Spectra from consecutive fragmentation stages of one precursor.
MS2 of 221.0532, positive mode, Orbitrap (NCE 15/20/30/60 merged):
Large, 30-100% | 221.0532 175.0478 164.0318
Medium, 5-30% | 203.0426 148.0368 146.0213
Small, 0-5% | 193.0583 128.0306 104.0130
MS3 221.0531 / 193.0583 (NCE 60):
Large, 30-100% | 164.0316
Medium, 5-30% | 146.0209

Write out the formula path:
C8H8F3N2O2+, minus CO gives C7H8F3N2O+
1. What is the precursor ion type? [M+H]+
2. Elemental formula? C8H7F3N2O2
3. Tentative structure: FC(F)(F)c1ccc(NCC(=O)O)nc1
